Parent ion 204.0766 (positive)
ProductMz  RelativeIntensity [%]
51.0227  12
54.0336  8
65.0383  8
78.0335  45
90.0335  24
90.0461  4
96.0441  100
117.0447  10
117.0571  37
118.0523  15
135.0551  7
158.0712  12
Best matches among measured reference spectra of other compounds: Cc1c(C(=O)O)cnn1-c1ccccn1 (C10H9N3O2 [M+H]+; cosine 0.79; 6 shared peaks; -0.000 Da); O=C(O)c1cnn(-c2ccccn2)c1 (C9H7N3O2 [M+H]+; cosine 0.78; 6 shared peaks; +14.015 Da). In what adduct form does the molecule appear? [M+H]+. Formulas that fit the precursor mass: C10H9N3O2 (-0.8 ppm), C7H13ClF3N (+2.3 ppm), C5H10ClN7 (+3.5 ppm). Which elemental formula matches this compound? C10H9N3O2. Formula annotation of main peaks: 158.0712 C9H8N3+; 78.0335 C5H4N+. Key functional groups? carboxylic acid, pyridine, pyrazole. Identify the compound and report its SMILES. Cc1cc(C(=O)O)nn1-c1ccccn1. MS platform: Orbitrap ID-X. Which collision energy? NCE 60.
